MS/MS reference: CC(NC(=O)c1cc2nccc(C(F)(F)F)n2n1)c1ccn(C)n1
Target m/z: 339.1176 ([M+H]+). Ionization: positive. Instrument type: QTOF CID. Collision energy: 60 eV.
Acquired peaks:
> 30 % | 109.076 [C6H9N2+]
5–30 % | 68.050, 82.065, 83.061 [C4H7N2+]
≤ 5 % | 67.042, 80.050 [C5H6N+], 81.044 [C4H5N2+], 92.050 [C6H6N+], 94.053, 214.023 [C8H3F3N3O+]
CCS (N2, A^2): 173.9
